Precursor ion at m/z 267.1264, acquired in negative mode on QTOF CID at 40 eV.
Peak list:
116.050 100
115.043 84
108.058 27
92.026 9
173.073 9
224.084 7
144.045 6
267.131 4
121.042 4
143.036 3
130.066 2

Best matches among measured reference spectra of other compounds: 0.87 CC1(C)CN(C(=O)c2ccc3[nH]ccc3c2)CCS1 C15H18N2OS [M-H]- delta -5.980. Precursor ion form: [M-H]-. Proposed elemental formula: C15H16N4O. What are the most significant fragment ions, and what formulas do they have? 224.084 C13H10N3O-, 173.073 C10H9N2O-, 116.050 C8H6N-, 115.043 C8H5N-, 108.058 C5H6N3-. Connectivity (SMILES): CN(Cc1nccn1C)C(=O)c1cc2ccccc2[nH]1. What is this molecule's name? N-methyl-N-[(1-methyl-1H-imidazol-2-yl)methyl]-1H-indole-2-carboxamide.
